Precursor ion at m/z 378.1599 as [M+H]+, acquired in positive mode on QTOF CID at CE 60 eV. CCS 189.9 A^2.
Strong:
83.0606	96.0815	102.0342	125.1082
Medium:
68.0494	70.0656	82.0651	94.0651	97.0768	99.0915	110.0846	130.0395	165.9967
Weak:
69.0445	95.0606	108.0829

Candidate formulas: C17H23N5O3S (+1.2 ppm), C12H18F3N9O2 (-2.5 ppm), C20H19F4N3 (+3.0 ppm), C16H26Cl2FN5 (-6.1 ppm), C20H25FNO3P (-7.9 ppm); 93 CHNOPSFCl formulas within 10 ppm. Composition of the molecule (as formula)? C17H23N5O3S. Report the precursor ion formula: C17H24N5O3S+. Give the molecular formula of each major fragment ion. 125.1082 C7H13N2+, 110.0846 C6H10N2+, 102.0342 C7H4N+, 96.0815 C6H10N+, 83.0606 C4H7N2+. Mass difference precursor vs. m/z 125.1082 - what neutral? C10H11N3O3S. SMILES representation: CC(NS(=O)(=O)c1cccc(C#N)c1)C(=O)NCC1CN2CCN1CC2. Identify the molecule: 2-(3-cyanobenzenesulfonamido)-N-({1,4-diazabicyclo[2.2.2]octan-2-yl}methyl)propanamide.
